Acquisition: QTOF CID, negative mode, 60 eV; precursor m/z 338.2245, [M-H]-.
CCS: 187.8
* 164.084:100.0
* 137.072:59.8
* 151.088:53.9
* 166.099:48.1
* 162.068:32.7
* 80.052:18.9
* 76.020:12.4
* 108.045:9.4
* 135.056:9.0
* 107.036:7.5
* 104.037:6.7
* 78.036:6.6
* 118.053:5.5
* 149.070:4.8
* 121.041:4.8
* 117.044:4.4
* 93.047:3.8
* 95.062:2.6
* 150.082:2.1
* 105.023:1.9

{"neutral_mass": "339.2311", "formula": "C21H29N3O", "precursor_ion": "C21H28N3O-", "smiles": "CN(C)C(=O)c1ccc(CNC2CC(C)(C)CCc3ccccc32)[nH]1"}
